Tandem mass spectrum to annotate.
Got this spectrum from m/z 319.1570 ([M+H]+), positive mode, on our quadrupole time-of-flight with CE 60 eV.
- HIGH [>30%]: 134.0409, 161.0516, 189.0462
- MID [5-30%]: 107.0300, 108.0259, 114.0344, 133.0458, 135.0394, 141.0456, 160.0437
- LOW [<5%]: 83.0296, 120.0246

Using [M+H]+, the arithmetic 319.1570 - 1.0073 gives 318.1497 Da for M.
Of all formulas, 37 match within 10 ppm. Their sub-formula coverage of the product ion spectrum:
C16H19FN4O2 +1.6 ppm, 83%
C9H16F2N10O +6.5 ppm, 61%
C11H22N6O3S +7.3 ppm, 68%
C11H17F3N8 -9.8 ppm, 61%
Alternative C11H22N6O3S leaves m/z 107.0300 unexplained; C16H19FN4O2 annotates it as C7H4F+.
Assigned: C16H19FN4O2; ppm error +1.6; rings + double bonds 9.
Fragment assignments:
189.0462 C10H6FN2O+, loss of C6H14N2O
161.0516 C9H6FN2+, loss of C7H14N2O2
160.0437 C9H5FN2+, loss of C7H15N2O2
134.0409 C8H5FN+, loss of C8H15N3O2
120.0246 C7H3FN+, loss of C9H17N3O2
108.0259 C6H3FN+, loss of C10H17N3O2
107.0300 C7H4F+, loss of C9H16N4O2
Fragment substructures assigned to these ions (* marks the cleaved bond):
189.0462 *C(=O)c1ccc(-n2cccn2)c(F)c1
161.0516 *c1ccc(-n2cccn2)c(F)c1
160.0437 *c1ccc(-n2cccn2)c(F)c1
All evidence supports C16H19FN4O2 with the connectivity O=C(c1ccc(-n2cccn2)c(F)c1)N1CCN(CCO)CC1.
